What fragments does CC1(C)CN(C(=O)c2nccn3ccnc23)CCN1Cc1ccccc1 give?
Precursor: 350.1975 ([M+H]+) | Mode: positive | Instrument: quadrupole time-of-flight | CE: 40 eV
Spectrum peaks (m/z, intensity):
91.055	100	C7H7+
118.040	7	C6H4N3+
120.056	8	C6H6N3+
146.036	8	C7H4N3O+
172.087	20
176.069	7	C8H8N4O+
189.078	24	C9H9N4O+
199.098	11	C11H11N4+
217.108	11	C11H13N4O+
243.124	52	C13H15N4O+
279.125	20	C16H15N4O+
332.187	15	C20H22N5+
